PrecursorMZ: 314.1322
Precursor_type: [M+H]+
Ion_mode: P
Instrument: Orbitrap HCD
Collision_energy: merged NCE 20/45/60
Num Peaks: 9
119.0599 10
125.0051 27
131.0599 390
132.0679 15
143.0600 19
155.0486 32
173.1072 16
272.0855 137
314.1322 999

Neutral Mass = 313.1249
Neutral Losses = C3H6 (propene) to 272.0855
Formula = C17H19N3OS
Rdbe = 10
Name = 5-METHYL-N-{[1-(PROPAN-2-YL)-1H-1,3-BENZODIAZOL-5-YL]METHYL}THIOPHENE-2-CARBOXAMIDE
Smiles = Cc1ccc(C(=O)NCc2ccc3c(c2)ncn3C(C)C)s1
